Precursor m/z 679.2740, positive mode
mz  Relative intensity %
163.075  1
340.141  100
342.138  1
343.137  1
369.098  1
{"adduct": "[2M+H]+", "formula": "C17H17N5O3", "fragments": "340.141 C17H18N5O3+", "smiles": "n1cc(C(=O)NCc2ccc3c(c2)OCCCO3)cc2nnn(C)c12", "instrument": "Bruker timsTOF Pro 2", "collision_energy": "20 eV", "ccs": "241.0"}
